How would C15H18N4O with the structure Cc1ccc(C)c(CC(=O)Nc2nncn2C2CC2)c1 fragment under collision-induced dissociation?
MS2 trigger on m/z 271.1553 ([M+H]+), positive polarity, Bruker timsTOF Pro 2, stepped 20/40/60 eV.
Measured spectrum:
strong (>30%): 119.0859 [C9H11+] 125.0825 [C5H9N4+] 271.1556 [C15H19N4O+]
medium (5-30%): 91.0547 [C7H7+]
weak (<5%): 77.0391 [C6H5+] 85.0515 [C2H5N4+] 97.0514 [C3H5N4+] 103.0546 [C8H7+] 104.0623 [C8H8+] 117.0703 [C9H9+]
Collision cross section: 160.7
